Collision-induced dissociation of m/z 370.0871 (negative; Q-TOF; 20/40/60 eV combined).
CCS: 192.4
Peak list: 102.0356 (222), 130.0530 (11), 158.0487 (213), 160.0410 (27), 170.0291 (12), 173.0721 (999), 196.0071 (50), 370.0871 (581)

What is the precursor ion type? [M-H]-
What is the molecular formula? C18H17N3O4S
Inferred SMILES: Cn1nc(CC(=O)Nc2ccc(S(C)(=O)=O)cc2)c2ccccc2c1=O
